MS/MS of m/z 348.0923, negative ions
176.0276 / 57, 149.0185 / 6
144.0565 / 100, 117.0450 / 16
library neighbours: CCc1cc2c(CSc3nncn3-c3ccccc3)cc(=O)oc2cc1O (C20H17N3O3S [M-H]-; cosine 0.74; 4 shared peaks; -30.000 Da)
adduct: [M-H]-
formula: C18H15N5OS
rdbe: 14
smiles: N#Cc1ccccc1NC(=O)CCSc1nncn1-c1ccccc1
name: N-(2-cyanophenyl)-3-[(4-phenyl-4H-1,2,4-triazol-3-yl)sulfanyl]propanamide
instrument: Bruker timsTOF Pro 2
collision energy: 40 eV
ccs: 181.2
